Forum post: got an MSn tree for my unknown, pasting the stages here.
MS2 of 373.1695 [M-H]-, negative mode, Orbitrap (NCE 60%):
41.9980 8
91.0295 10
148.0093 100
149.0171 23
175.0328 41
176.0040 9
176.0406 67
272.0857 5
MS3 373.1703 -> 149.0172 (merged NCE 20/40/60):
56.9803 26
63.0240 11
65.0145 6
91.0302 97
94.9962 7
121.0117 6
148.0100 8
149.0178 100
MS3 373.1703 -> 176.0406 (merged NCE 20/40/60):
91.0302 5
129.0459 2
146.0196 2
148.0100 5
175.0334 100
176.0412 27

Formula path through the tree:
C19H25N4O2S- -(C12H20N2O2)-> C7H5N2S-
FORMULA: C19H26N4O2S
SMILES: CC(NC(=O)c1ccc(-c2ccn[nH]2)s1)C1(N2CCOCC2)CCCC1
